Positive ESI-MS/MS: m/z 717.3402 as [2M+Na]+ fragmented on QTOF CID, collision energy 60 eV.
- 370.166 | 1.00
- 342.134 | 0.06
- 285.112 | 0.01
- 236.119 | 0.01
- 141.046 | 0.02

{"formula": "C17H22FN5O2", "precursor_ion": "C34H44F2N10NaO4+", "fragments": "342.134 C15H18FN5NaO2+", "smiles": "CC(C)c1nnc(C23CCC2CCN3C(=O)c2cnn(CCF)c2)o1"}
